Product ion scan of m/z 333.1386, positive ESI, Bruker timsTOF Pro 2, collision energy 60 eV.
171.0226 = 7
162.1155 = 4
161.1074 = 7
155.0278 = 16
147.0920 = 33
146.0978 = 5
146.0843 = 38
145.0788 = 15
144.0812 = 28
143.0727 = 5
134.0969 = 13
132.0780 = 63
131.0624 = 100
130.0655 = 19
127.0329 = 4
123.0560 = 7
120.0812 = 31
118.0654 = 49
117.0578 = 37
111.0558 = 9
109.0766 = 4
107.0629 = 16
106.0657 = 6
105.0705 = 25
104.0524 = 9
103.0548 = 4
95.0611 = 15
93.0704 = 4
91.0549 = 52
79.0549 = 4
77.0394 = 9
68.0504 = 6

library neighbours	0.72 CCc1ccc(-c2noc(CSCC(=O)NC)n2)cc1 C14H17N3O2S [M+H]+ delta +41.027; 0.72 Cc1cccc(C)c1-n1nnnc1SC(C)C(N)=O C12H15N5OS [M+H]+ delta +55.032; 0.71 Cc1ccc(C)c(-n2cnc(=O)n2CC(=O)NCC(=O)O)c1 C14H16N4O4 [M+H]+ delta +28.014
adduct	[M+H]+
candidate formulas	C11H23F3N4S2 (-0.9 ppm), C16H20N4O2S (+1.9 ppm), C13H18F6N2O (-3.0 ppm), C12H26ClFN2O3S (-7.1 ppm); 65 CHNOPSFCl formulas within 10 ppm
formula	C16H20N4O2S
diagnostic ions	91.0549 = benzyl/tropylium
smiles	CN1CCN(S(=O)(=O)c2cnc3n2CCC3)Cc2ccccc21
name	1-methyl-4-{5H,6H,7H-pyrrolo[1,2-a]imidazole-3-sulfonyl}-2,3,4,5-tetrahydro-1H-1,4-benzodiazepine
